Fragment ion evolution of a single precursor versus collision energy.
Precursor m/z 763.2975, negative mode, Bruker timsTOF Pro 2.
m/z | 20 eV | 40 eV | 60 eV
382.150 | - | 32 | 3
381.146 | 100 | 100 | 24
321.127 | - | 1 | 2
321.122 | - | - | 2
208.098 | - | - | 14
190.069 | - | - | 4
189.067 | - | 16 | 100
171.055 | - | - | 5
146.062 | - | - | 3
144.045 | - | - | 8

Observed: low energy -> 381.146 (C21H21N2O5-) base peak; high energy -> 189.067 (C10H9N2O2-) base peak.
Precursor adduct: [2M-H]-
Key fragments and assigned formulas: 381.146 C21H21N2O5-, 208.098 C11H14NO3-, 189.067 C10H9N2O2-
Assigned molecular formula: C21H22N2O5
Inferred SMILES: COc1cccc(C(C)(CC(=O)O)NC(=O)CN2Cc3ccccc3C2=O)c1
